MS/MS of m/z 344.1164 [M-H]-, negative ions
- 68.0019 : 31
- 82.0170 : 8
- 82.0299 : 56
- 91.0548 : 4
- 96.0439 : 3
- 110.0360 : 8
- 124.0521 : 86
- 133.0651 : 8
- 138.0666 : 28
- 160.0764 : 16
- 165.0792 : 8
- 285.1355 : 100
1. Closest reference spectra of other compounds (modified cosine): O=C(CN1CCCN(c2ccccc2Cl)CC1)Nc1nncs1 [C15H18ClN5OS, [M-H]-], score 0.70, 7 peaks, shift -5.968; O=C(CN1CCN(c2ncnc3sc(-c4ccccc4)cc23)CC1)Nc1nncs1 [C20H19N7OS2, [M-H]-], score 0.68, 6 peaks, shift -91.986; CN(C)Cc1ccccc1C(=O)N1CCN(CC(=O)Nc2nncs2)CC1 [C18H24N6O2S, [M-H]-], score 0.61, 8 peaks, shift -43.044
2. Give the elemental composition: C16H19N5O2S
3. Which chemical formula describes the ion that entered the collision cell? C16H18N5O2S-
4. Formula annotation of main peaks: 138.0666 C6H8N3O-, 82.0299 C4H4NO-, 68.0019 C2N2O-
5. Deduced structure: Cc1ccc(C(=O)N2CCN(CC(=O)Nc3nncs3)CC2)cc1
6. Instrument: Bruker timsTOF Pro 2
7. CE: 60 eV
8. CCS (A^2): 190.1
